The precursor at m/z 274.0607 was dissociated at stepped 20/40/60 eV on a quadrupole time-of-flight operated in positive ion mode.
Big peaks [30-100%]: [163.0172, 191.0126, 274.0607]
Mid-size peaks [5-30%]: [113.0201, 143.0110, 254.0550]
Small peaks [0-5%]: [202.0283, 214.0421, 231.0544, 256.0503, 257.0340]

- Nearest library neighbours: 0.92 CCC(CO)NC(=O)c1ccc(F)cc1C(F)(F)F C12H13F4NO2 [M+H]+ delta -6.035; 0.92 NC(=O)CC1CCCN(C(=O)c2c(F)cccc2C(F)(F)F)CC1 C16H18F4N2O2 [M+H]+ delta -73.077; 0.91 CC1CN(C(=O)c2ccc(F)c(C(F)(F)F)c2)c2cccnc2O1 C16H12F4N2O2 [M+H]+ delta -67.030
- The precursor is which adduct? [M+H]+
- Candidate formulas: C11H7F4N3O (+3.3 ppm), C10H12ClN3O4 (+6.6 ppm), C7H14F2N3O2PS (+8.0 ppm); 37 CHNOPSFCl formulas within 10 ppm
- What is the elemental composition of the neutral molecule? C11H7F4N3O
- Precursor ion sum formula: C11H8F4N3O+
- Structural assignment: Fc1c(C(=O)Nc2cn[nH]c2)cccc1C(F)(F)F
